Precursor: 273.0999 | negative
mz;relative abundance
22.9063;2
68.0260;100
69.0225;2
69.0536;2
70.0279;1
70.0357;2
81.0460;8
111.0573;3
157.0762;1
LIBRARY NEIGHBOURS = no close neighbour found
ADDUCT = [M-H]-
FORMULA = C13H14N4O3
NAME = 3-{[3-(1H-1,2,3-triazol-1-yl)propanamido]methyl}benzoic acid
SMILES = O=C(CCn1ccnn1)NCc1cccc(C(=O)O)c1
INSTRUMENT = Bruker timsTOF Pro 2
COLLISION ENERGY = 60 eV
CCS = 161.4
